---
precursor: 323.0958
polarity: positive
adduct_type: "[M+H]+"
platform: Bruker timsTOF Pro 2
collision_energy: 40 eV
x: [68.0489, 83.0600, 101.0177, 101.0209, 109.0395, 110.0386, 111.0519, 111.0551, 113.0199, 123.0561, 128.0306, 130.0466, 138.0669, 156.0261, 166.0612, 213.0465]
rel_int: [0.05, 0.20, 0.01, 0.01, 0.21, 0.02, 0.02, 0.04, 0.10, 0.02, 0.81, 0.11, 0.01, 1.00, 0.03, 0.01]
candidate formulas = C14H12F2N4O3 (+2.4 ppm), C9H13ClF2N8O (+5.1 ppm), C11H16F2N4O3S (-8.1 ppm); 70 CHNOPSFCl formulas within 10 ppm
formula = C14H12F2N4O3
smiles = O=C(NCc1nc(C2CC2)no1)C(=O)Nc1cc(F)cc(F)c1
